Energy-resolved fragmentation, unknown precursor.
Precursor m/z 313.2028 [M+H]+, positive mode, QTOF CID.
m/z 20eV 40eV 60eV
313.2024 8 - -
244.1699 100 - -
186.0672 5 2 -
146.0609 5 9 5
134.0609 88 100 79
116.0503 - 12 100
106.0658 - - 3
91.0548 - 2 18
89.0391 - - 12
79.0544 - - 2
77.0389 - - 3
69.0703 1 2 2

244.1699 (C16H22NO+) rules the low-energy spectrum, and 116.0503 (C8H6N+) rules the high-energy one.
1. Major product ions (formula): 244.1699 C16H22NO+, 134.0609 C8H8NO+, 116.0503 C8H6N+, 91.0548 C7H7+, 89.0391 C7H5+
2. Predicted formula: C18H24N4O
3. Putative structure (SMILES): CC(C)CC1(CNC(=O)c2ccccc2Cn2cncn2)CC1
4. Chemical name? N-{[1-(2-methylpropyl)cyclopropyl]methyl}-2-[(1H-1,2,4-triazol-1-yl)methyl]benzamide
